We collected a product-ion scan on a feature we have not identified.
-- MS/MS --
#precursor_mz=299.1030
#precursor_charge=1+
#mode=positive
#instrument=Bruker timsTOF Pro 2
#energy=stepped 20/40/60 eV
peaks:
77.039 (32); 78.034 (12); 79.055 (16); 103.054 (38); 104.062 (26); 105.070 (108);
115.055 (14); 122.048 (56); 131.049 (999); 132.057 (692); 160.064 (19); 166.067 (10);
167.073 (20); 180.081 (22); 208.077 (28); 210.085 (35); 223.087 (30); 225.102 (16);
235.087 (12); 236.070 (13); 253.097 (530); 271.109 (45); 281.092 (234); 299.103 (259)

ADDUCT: [M+H]+
NEUTRAL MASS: 298.0954
PRECURSOR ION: C16H15N2O4+
FRAGMENTS: 281.092 C16H13N2O3+; 271.109 C15H15N2O3+; 253.097 C15H13N2O2+; 132.057 C9H8O+; 131.049 C9H7O+; 122.048 C6H6N2O+; 105.070 C8H9+; 103.054 C8H7+
NEUTRAL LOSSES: H2O (water) to 281.092, CO (carbon monoxide) to 271.109, CH2O2 (formic acid (or H2O + CO)) to 253.097
DIAGNOSTIC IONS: 77.039 = phenyl
FORMULA: C16H14N2O4
GROUPS: carboxylic acid; amide; benzene ring; pyridine
SMILES: O=C(NC1COc2ccccc2C1)c1ccc(C(=O)O)nc1
